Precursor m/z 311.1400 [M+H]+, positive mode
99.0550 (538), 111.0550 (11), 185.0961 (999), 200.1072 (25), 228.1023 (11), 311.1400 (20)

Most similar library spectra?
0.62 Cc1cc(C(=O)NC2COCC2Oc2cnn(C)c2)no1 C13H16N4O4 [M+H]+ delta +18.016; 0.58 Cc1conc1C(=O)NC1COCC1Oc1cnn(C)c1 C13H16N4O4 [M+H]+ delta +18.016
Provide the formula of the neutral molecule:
C18H18N2O3
Fragment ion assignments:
185.0961 C13H13O+; 99.0550 C4H7N2O+
Putative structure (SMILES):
COc1ccc2cc(C(C)C(=O)Nc3cc(C)on3)ccc2c1
Which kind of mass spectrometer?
Orbitrap ID-X
Which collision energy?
30% (normalized)
